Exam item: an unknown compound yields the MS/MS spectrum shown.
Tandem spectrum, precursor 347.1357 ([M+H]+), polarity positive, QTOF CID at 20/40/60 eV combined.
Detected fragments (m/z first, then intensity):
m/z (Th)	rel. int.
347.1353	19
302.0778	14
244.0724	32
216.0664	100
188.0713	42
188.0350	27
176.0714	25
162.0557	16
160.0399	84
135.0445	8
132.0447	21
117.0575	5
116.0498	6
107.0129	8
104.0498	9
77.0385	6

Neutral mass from [M+H]+: 347.1357 - 1.0073 = 346.1284 Da.
Candidates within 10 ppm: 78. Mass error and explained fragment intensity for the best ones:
C16H18N4O5 +2.0 ppm, 100%
C14H20F2N4O2S +2.7 ppm, 100%
C10H19N8O4P +5.0 ppm, 93%
C9H21ClF2N8S +5.1 ppm, 78%
Equal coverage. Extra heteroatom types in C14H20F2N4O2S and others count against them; C16H18N4O5 stands (+2.0 ppm, RDBE 10).
What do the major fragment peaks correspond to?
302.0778 C14H12N3O5+, loss of dimethylamine or ethylamine (C2H7N)
244.0724 C12H10N3O3+, loss of C4H9NO2
135.0445 C8H7O2+, loss of C8H12N4O3
107.0129 C6H3O2+, loss of C10H16N4O3
77.0385 C6H5+, loss of C10H14N4O5; phenyl
Cleaved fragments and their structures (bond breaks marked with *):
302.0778 *C(=O)COC(=O)c1nnn(-c2ccc3c(c2)OCCO3)c1C
244.0724 *C(=O)c1nnn(-c2ccc3c(c2)OCCO3)c1C
135.0445 *c1ccc2c(c1)OCCO2
Hence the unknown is N(C)(C)C(=O)COC(=O)c1nnn(-c2ccc3c(c2)OCCO3)c1C, corresponding to C16H18N4O5.
